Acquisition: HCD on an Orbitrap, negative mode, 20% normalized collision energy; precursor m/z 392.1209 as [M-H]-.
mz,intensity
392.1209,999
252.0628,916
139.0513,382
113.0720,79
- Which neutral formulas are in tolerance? C12H24FNO12 (-0.2 ppm), C14H27ClF3N3S2 (-1.3 ppm), C15H14F3N9O (+2.1 ppm), C15H23NO11 (+2.7 ppm), C17H23N5O2S2 (-2.9 ppm); 73 CHNOPSFCl formulas within 5 ppm
- State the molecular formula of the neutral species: C17H23N5O2S2
- Peak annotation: 252.0628 C11H14N3S2-, 139.0513 C6H7N2O2-, 113.0720 C5H9N2O-
- Chemical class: Carboxylic acids and derivatives / Amino acids, peptides, and analogues
- Structure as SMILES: Cc1nc(NC(=O)N2CCCC2C(N)=O)sc1-c1csc(C(C)(C)C)n1
- Compound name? A66
